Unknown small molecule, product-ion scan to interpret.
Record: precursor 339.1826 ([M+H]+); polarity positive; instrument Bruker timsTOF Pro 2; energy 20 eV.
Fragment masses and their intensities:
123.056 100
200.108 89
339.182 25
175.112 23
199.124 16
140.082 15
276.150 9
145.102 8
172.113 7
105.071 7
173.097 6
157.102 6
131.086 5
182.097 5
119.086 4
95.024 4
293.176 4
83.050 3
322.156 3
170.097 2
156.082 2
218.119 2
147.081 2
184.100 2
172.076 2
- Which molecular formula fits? C19H22N4O2
- Structure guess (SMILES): CCn1ccc(-c2nc(C3(c4ccc(C)cc4)CCOCC3)no2)n1
